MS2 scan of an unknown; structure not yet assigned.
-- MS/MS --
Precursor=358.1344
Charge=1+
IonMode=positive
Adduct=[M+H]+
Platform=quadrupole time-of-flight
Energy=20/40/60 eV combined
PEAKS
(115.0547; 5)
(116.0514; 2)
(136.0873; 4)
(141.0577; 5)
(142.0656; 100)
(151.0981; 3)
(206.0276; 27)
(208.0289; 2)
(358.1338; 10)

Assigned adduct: [M+H]+. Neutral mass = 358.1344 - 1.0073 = 357.1271 Da.
Note: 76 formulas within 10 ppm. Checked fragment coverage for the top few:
C12H14F3N9O -0.6 ppm, 100%
C15H13F2N9 +2.6 ppm, 100%
C17H19N5O2S +3.3 ppm, 100%
C13H19N5O7 -3.7 ppm, 100%
Explained-intensity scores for C17H19N5O2S and C15H13F2N9 are indistinguishable; the molecular formula is C17H19N5O2S (+3.3 ppm, RDBE 11).
So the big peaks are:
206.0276 C10H8NO2S+, loss of C7H12N4
151.0981 C7H11N4+, loss of C10H9NO2S
142.0656 C10H8N+, loss of C7H12N4O2S
141.0577 C10H7N+, loss of C7H13N4O2S
136.0873 C7H10N3+, loss of C10H10N2O2S
Which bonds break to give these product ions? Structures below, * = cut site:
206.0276 *S(=O)(=O)Cc1cccc2cccnc12
151.0981 *NC1CCCn2nc(C)nc21
142.0656 *Cc1cccc2cccnc12
141.0577 *Cc1cccc2cccnc12
Taken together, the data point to Cc1nc2n(n1)CCCC2NS(=O)(=O)Cc1cccc2cccnc12 (C17H19N5O2S).
